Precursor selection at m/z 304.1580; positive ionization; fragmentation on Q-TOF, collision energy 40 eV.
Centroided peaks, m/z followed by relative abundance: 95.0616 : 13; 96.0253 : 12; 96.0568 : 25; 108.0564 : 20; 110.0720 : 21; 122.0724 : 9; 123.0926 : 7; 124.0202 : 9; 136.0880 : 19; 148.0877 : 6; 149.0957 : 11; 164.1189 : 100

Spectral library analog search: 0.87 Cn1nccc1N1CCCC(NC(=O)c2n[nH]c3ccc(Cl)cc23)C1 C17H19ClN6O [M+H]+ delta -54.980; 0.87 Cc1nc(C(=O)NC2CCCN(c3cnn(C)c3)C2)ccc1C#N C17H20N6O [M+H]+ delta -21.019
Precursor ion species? [M+H]+
Molecular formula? C15H18FN5O
Fragment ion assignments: 124.0202 C6H3FNO+; 96.0253 C5H3FN+
Moieties: amide, pyridine, piperidine, pyrazole, aryl fluoride
Tentative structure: C1C(NC(=O)c2ccc(F)cn2)CCCN1c1ccnn1C
Annotated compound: 5-fluoro-N-[1-(1-methyl-1H-pyrazol-5-yl)piperidin-3-yl]pyridine-2-carboxamide
